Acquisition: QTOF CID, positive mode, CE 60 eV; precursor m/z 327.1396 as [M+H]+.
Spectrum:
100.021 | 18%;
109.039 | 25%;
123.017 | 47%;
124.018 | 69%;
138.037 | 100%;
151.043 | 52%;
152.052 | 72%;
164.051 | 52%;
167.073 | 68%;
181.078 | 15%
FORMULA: C16H18N6S
SMILES: CCSc1cccc(CNc2ncnc(-n3cccn3)c2N)c1
NAME: N4-{[3-(ethylsulfanyl)phenyl]methyl}-6-(1H-pyrazol-1-yl)pyrimidine-4,5-diamine
